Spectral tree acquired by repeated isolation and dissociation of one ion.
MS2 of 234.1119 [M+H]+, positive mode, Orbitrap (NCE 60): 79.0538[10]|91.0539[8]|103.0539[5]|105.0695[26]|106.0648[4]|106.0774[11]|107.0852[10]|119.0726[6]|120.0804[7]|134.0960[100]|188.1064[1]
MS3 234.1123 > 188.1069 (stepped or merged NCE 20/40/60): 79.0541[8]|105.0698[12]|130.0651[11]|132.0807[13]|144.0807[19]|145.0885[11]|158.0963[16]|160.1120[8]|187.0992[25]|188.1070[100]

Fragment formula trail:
C13H16NO3+ -(CH2O2)-> C12H14NO+
- Write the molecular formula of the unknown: C13H15NO3
- Elucidated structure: c1cc(N2CC(C(=O)O)CC2=O)cc(C)c1C
